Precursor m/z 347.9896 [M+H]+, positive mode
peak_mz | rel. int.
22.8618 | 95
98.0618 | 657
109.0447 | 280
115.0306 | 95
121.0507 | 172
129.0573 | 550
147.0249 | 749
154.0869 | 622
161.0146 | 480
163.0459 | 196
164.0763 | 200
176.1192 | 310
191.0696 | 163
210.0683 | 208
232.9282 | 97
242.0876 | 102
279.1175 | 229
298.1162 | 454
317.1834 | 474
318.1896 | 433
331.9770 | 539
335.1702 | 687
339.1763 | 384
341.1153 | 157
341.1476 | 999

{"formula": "C12H14BrNO4S", "fragments": "232.9282 C7H6BrO2S+; 163.0459 C9H9NS+; 161.0146 C5H7NO3S+; 98.0618 C5H8NO+", "groups": "carboxylic acid, sulfonamide, benzene ring, aryl bromide", "smiles": "Cc1ccc(S(=O)(=O)NC2CC(C(=O)O)C2)c(Br)c1", "instrument": "Bruker timsTOF Pro 2", "collision_energy": "stepped 20/40/60 eV", "ccs": "173.3"}
